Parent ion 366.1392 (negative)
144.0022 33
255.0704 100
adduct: [M-H]-
neutral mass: 367.1463
candidate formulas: C10H25Cl2F2N7O (-0.3 ppm), C18H23ClFN3O2 (+0.5 ppm), C14H16F3N9 (-4.4 ppm), C11H25F4N5S2 (-6.2 ppm), C13H21ClF3N7 (-9.3 ppm); 74 CHNOPSFCl formulas within 10 ppm
formula: C18H23ClFN3O2
fragments: 255.0704 C12H13ClFN2O-, 144.0022 C6H4ClFN-
groups: amide, urea, benzene ring, piperidine, aryl fluoride, aryl chloride
smiles: O=C(Nc1ccc(F)c(Cl)c1)C1CCCN(C(=O)NC2CCCC2)C1
instrument: Bruker timsTOF Pro 2
collision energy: 20/40/60 eV combined
ccs: 183.6
